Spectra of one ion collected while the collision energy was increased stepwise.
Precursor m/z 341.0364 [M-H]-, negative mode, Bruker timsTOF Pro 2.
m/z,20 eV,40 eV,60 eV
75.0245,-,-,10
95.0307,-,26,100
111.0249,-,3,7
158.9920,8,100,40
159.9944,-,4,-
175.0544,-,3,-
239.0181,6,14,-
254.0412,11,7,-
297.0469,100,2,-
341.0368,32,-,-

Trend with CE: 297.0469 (C11H10FN4O3S-) dominant early, 95.0307 (C6H4F-) dominant late.
fragments	297.0469 C11H10FN4O3S-; 254.0412 C10H9FN3O2S-; 158.9920 C6H4FO2S-; 95.0307 C6H4F-
formula	C12H11FN4O5S
smiles	c1(F)cc(C(=O)O)cc(S(=O)(=O)Nc2cnn(CC(N)=O)c2)c1
